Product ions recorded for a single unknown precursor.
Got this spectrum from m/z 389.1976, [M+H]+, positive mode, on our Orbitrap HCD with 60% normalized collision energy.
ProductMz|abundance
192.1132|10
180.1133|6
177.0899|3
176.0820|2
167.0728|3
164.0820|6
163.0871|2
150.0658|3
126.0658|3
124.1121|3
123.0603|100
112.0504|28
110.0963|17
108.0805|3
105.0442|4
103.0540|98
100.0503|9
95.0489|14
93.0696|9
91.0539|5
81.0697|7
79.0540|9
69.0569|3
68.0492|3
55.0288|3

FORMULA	C20H25FN4O3
GROUPS	amide, benzene ring, pyrrolidine, aryl fluoride
SMILES	Cn1c(C2C(C3CC3)CCN2C(=O)COCCc2cccc(F)c2)n[nH]c1=O
